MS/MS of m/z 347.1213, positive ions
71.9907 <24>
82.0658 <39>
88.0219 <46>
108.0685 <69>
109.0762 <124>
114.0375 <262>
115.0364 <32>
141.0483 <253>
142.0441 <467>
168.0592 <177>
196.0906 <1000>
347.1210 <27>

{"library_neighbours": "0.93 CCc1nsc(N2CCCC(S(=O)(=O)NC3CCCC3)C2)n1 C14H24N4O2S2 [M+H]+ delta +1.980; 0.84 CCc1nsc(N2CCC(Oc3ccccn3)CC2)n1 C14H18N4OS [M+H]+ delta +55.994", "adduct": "[M+H]+", "neutral_mass": "346.1133", "formula": "C13H22N4O3S2", "precursor_ion": "C13H23N4O3S2+", "fragments": "196.0906 C9H14N3S+, 168.0592 C7H10N3S+, 142.0441 C5H8N3S+, 141.0483 C6H9N2S+, 114.0375 C5H8NS+, 88.0219 C3H6NS+, 82.0658 C5H8N+", "smiles": "CCc1nsc(N2CCCC(S(=O)(=O)N3CCOCC3)C2)n1", "instrument": "Bruker timsTOF Pro 2", "collision_energy": "40 eV", "ccs": "173.0"}
